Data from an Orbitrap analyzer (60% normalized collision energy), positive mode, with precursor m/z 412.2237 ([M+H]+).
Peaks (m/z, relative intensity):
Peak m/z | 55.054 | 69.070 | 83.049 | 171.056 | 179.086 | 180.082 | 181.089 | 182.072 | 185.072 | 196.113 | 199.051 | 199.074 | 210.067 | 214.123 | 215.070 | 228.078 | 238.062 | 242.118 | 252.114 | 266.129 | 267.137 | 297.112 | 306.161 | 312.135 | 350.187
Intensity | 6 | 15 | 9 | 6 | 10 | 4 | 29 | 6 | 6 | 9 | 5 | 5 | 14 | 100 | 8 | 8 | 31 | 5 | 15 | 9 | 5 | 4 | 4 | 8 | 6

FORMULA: C23H29N3O4
SMILES: C1(C(C)C)C(=O)NC23N(OC)c4ccccc4C2(C(C)(C)C=C)C=C(OC)C(=O)N13
